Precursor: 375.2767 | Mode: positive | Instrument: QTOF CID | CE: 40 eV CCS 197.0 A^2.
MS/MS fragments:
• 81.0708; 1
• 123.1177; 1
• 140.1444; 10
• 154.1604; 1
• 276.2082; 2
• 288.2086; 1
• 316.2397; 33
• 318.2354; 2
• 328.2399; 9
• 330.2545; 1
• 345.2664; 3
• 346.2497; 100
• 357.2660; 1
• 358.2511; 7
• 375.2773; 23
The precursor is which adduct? [M+H]+. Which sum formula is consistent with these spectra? C21H34N4O2. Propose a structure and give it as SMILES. C1COCCC12NCCc1c2ncn1CC(=O)N1CCCCCC1C(C)C.
